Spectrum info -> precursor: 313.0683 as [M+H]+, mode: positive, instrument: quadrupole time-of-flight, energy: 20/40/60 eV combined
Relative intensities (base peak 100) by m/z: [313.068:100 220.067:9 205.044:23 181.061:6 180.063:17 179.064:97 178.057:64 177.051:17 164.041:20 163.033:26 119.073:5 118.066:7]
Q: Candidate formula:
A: C13H16N2O3S2
Q: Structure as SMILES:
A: C(C)S(=O)(=O)CC(=O)Nc1nc2c(C)ccc(C)c2s1
